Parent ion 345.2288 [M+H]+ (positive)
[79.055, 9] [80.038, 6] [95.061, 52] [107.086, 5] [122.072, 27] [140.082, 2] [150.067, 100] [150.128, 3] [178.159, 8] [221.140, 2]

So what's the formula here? C19H28N4O2
What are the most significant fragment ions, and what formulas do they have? 150.067 C7H8N3O+, 122.072 C6H8N3+, 79.055 C6H7+
In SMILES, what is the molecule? CN(C)c1cnc(C(=O)N2CC(C)(C)OC3(CC4CCC3C4)C2)cn1
Which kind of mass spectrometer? Bruker timsTOF Pro 2
CE: 40 eV
Collision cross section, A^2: 185.9
